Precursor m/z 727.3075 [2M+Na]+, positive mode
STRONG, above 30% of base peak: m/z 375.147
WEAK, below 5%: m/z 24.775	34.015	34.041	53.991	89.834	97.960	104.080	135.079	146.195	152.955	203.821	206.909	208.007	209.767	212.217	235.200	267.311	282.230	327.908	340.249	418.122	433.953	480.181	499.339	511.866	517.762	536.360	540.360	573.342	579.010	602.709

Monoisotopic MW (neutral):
352.1598
Which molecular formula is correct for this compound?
C18H22F2N2O3
Annotation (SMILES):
NC(=O)C1CCOC1CC1CCN(C(=O)c2cccc(F)c2F)CC1
Name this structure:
(2R,3R)-2-{[1-(2,3-difluorobenzoyl)piperidin-4-yl]methyl}oxolane-3-carboxamide
MS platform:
Bruker timsTOF Pro 2
Collision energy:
stepped 20/40/60 eV
Collision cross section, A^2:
240.1
